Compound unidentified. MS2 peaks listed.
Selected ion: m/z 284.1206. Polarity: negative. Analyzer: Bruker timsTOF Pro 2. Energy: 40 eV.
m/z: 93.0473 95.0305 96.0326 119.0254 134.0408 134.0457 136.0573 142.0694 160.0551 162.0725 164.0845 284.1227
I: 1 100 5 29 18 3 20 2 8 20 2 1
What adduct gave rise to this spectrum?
[M-H]-
What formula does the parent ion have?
C16H15FN3O-
What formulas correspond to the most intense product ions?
162.0725 C10H9FN-; 160.0551 C10H7FN-; 136.0573 C8H7FN-; 134.0408 C8H5FN-; 119.0254 C6H3N2O-; 95.0305 C6H4F-
How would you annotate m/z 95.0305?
C6H4F-
Formula:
C16H16FN3O
What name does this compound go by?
2-(4-fluorophenyl)-N-(pyridin-3-yl)pyrrolidine-1-carboxamide
Structure, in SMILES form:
c1(F)ccc(C2CCCN2C(=O)Nc2cccnc2)cc1
